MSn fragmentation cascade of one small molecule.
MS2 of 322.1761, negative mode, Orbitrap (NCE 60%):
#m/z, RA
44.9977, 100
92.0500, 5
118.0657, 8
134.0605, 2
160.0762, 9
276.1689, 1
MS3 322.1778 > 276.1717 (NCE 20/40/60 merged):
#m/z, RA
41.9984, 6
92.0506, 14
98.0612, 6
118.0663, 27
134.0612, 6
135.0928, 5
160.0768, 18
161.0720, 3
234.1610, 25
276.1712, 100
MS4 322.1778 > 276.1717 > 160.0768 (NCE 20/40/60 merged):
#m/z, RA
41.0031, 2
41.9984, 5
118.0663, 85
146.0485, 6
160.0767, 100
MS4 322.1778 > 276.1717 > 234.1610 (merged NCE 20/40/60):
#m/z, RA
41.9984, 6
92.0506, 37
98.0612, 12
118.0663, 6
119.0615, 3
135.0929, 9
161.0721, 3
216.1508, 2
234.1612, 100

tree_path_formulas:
C16H24N3O4- -(CH2O2)-> C15H22N3O2- -(C5H12N2O)-> C10H10NO-
C16H24N3O4- -(CH2O2)-> C15H22N3O2- -(C2H2O)-> C13H20N3O-
Which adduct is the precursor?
[M+HCOO]-
What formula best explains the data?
C15H23N3O2
Annotation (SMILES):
CNCCCC(=O)NC(C)c1cccc(NC(C)=O)c1
